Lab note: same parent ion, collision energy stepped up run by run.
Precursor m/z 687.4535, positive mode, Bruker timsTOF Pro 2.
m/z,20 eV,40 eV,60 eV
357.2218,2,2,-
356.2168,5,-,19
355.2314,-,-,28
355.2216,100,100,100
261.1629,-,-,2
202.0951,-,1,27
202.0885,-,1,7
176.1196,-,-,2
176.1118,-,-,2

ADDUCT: [2M+Na]+
FRAGMENTS: 355.2216 C17H28N6NaO+, 202.0951 C9H13N3NaO+
FORMULA: C17H28N6O
SMILES: C(C(C)NC(=O)N(CCC)Cc1cnn(C)c1)n1nc(C)cc1C
